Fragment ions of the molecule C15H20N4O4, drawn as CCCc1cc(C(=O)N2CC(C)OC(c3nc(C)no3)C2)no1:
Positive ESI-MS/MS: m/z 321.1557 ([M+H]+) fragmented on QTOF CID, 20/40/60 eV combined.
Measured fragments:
++, 5-30% | 83.0250 [C3H3N2O+] / 126.0565 [C6H8NO2+] / 127.0511 [C5H7N2O2+] / 152.0464 [C6H6N3O2+] / 156.0667 / 179.0819 [C9H11N2O2+] / 210.0884 [C9H12N3O3+]
+++, above 30% of base peak | 138.0558 [C7H8NO2+] / 195.1135 [C10H15N2O2+] / 237.1239 [C12H17N2O3+] / 263.1143 [C12H15N4O3+] / 321.1563 [C15H21N4O4+]
Collision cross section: 174.4
